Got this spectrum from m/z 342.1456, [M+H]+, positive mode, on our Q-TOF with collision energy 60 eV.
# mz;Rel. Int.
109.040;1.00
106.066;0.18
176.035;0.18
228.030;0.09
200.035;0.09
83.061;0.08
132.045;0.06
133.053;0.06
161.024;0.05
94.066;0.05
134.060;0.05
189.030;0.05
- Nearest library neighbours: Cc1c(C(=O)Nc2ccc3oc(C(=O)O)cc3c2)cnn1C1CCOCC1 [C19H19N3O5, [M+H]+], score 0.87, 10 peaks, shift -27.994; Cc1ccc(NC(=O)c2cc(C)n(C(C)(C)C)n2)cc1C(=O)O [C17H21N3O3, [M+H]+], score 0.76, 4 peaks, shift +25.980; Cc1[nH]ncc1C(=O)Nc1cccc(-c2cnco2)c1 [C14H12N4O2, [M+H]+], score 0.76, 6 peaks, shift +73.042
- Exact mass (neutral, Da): 341.1376
- So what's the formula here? C18H19N3O4
- Main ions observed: 176.035 C9H6NO3+; 161.024 C9H5O3+; 134.060 C8H8NO+; 133.053 C8H7NO+; 132.045 C8H6NO+; 109.040 C5H5N2O+; 106.066 C7H8N+; 83.061 C4H7N2+
- Assigned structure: Cc1c(C(=O)Nc2ccc3oc(C(=O)O)cc3c2)cnn1C(C)(C)C
- Best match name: 5-(1-tert-butyl-5-methyl-1H-pyrazole-4-amido)-1-benzofuran-2-carboxylic acid
